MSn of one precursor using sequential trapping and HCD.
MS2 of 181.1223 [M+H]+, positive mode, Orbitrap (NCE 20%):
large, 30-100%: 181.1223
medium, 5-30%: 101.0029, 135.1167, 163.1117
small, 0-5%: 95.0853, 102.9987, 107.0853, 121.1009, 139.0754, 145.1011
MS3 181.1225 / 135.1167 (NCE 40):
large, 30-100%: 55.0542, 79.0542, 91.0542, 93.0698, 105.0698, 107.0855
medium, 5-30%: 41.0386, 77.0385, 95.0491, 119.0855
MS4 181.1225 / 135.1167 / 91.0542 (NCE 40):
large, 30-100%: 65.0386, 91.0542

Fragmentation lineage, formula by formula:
C11H17O2+, minus CH2O2 gives C10H15+, minus C3H8 gives C7H7+
Question: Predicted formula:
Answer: C11H16O2
Question: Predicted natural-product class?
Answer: Terpenoids; Apocarotenoids; Apocarotenoids (β-)
Question: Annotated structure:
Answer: CC1(C)CCCC2(C)OC(=O)C=C12
Question: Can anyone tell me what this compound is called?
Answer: Dihydroactinidiolide
